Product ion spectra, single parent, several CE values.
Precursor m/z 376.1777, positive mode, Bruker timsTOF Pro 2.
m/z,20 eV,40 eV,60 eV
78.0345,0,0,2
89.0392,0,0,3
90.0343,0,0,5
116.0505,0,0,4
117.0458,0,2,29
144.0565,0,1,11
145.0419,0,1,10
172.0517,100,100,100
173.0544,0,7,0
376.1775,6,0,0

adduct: [M+H]+
formula: C21H21N5O2
smiles: CN(C(=O)c1cccnc1-n1cccn1)C1CCCN(c2ccccc2)C1=O
